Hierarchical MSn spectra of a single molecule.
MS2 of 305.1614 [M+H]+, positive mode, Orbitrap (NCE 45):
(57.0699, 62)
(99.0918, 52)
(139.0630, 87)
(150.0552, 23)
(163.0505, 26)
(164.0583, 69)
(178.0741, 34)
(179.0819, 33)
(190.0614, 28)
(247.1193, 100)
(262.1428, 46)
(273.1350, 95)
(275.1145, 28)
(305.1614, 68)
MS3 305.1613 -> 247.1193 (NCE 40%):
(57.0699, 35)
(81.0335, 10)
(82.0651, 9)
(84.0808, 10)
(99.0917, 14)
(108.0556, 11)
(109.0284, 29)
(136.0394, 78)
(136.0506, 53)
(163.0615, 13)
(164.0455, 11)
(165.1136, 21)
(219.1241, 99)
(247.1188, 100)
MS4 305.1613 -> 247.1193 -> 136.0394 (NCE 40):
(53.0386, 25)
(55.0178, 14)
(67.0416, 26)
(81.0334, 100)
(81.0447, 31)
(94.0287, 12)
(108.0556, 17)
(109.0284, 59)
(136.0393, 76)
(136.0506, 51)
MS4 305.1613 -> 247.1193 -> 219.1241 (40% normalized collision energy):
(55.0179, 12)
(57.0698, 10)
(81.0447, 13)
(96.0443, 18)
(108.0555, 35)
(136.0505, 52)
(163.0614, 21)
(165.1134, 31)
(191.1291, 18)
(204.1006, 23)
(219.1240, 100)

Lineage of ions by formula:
C15H21N4O3+ -(C3H6O)-> C12H15N4O2+ -(C5H9N3)-> C7H6NO2+
C15H21N4O3+ -(C3H6O)-> C12H15N4O2+ -(CO)-> C11H15N4O+
What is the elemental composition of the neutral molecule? C15H20N4O3
What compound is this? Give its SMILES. COc1ccc(OC)c(Nc2nc(=O)c(C(C)(C)C)n[nH]2)c1
